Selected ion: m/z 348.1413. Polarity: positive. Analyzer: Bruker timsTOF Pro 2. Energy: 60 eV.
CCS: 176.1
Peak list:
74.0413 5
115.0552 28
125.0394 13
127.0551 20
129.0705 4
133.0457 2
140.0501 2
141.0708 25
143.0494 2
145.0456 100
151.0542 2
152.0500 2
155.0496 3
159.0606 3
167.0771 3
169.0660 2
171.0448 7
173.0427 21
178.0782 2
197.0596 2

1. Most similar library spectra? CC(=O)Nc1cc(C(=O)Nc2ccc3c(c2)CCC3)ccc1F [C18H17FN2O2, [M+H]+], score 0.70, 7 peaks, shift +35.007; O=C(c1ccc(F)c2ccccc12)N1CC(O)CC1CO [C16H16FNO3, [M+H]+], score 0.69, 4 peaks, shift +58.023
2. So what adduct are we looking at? [M+H]+
3. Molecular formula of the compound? C19H19F2NO3
4. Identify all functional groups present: amide; benzene ring; morpholine
5. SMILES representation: O=C(c1cc2ccccc2cc1OC(F)F)N1CCOC2(CCC2)C1
